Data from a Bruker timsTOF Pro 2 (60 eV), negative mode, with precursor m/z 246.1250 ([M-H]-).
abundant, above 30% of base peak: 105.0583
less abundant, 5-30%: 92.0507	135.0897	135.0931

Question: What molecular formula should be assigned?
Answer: C13H17N3O2
Question: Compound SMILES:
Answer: CNCc1cccc(NC(=O)C2(C(N)=O)CC2)c1
